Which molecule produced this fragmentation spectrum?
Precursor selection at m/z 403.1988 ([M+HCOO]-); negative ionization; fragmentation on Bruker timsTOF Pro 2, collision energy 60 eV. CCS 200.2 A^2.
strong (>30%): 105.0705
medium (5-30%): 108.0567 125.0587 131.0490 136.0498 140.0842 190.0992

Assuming [M+HCOO]-, subtracting the adduct gives 403.1988 - 44.9982 = 358.2006 Da for the neutral.
Formula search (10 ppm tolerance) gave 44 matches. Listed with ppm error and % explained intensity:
C19H26N4O3 +0.3 ppm, 100%
C17H23FN8 -6.6 ppm, 100%
C19H26F4N2 -7.3 ppm, 100%
C15H22N10O +7.8 ppm, 100%
Tie-break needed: C19H26N4O3 = C17H23FN8 on fragment coverage. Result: C19H26N4O3 (+0.3 ppm, RDBE 9).
How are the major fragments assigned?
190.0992 C10H12N3O-, loss of C10H15NO4
140.0842 C6H10N3O-, loss of C14H17NO4
136.0498 C6H6N3O-, loss of C14H21NO4
131.0490 C9H7O-, loss of C11H20N4O4
108.0567 C5H6N3-, loss of C15H21NO5
105.0705 C8H9-, loss of C12H18N4O5
Compound: Cc1ccccc1CC(=O)NCC1CC(c2nn(C)c(=O)n2C)CC1O; Formula: C19H26N4O3
